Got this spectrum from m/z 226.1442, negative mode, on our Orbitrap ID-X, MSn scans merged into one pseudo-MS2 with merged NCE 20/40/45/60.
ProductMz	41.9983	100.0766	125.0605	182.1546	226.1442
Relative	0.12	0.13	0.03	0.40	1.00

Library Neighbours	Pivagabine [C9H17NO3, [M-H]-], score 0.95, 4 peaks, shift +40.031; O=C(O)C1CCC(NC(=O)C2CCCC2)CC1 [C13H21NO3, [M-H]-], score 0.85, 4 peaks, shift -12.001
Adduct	[M-H]-
Formula	C12H21NO3
Precursor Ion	C12H20NO3-
Fragments	182.1546 C11H20NO-; 100.0766 C5H10NO-; 41.9983 CNO-
Neutral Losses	CO2 (carbon dioxide) to 182.1546
Diagnostic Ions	41.9983 = cyanate
Smiles	CC(C)(C)C(=O)NC1CCC(C(=O)O)CC1
